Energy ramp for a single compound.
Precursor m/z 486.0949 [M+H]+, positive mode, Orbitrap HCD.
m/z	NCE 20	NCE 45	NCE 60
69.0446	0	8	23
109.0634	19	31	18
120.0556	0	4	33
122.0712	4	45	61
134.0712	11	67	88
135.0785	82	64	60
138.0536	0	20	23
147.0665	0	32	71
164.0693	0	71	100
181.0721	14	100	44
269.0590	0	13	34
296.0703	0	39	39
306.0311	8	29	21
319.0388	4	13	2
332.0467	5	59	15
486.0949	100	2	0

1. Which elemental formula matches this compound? C20H17Cl2N9O2
2. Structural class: Organoheterocyclic compounds > Diazines > Pyrimidines and pyrimidine derivatives
3. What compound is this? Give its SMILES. Nc1nc(NCCNc2ncc(-n3ccnc3)c(-c3ccc(Cl)cc3Cl)n2)ccc1[N+](=O)[O-]
